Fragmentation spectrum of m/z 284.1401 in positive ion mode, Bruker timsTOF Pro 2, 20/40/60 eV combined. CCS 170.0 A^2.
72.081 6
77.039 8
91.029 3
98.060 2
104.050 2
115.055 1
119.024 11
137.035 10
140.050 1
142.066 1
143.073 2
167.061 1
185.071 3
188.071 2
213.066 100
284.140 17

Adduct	[M+H]+
Candidate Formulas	C8H19ClFN7O (+1.6 ppm), C16H17N3O2 (+2.6 ppm), C15H22ClNO2 (-3.8 ppm), C8H21N5O4S (+4.9 ppm), C9H22FN5S2 (+9.7 ppm); 20 CHNOPSFCl formulas within 10 ppm
Formula	C16H17N3O2
Name	N-(2-phenoxypyridin-4-yl)pyrrolidine-1-carboxamide
Smiles	O=C(Nc1ccnc(Oc2ccccc2)c1)N1CCCC1
